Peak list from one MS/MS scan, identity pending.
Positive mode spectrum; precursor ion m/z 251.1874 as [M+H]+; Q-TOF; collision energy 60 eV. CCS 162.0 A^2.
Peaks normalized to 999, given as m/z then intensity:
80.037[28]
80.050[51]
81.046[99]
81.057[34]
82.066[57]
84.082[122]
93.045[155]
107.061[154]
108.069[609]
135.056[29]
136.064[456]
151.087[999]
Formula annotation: C13H22N4O. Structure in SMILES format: CC(C)c1cc(C(=O)N2CCCC(N)C2)nn1C. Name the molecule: 1-[1-methyl-5-(propan-2-yl)-1H-pyrazole-3-carbonyl]piperidin-3-amine.
